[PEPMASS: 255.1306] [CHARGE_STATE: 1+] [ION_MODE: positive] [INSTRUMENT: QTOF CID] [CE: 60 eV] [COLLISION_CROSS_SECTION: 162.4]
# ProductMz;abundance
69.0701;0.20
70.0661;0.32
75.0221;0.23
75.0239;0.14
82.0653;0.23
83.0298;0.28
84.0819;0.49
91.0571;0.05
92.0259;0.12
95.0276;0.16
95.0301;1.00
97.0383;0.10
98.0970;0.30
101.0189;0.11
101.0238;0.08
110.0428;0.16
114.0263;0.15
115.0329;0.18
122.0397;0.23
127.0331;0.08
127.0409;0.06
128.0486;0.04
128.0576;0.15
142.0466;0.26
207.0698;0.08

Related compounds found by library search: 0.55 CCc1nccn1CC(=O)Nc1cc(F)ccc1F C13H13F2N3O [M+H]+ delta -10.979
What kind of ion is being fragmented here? [M+H]+
Formula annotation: C13H16F2N2O
Interpreted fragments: 142.0466 C7H6F2N+; 122.0397 C7H5FN+; 98.0970 C6H12N+; 84.0819 C5H10N+; 70.0661 C4H8N+
Anyone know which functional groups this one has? amide, primary amine, benzene ring, pyrrolidine, aryl fluoride
What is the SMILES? NCC1CCN(C(=O)Cc2cccc(F)c2F)C1
